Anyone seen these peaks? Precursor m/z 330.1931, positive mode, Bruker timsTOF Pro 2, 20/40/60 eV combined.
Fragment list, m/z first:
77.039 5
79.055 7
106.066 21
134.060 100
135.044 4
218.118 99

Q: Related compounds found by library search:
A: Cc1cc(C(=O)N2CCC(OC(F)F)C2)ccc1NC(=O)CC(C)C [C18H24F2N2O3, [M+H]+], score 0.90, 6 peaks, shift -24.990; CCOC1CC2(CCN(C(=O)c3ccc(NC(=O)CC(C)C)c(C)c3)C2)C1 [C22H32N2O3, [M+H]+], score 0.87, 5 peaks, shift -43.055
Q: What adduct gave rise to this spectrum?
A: [M+H]+
Q: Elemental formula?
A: C17H23N5O2
Q: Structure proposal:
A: c1cc(C(=O)NCc2cnn(C)n2)cc(C)c1NC(=O)CC(C)C
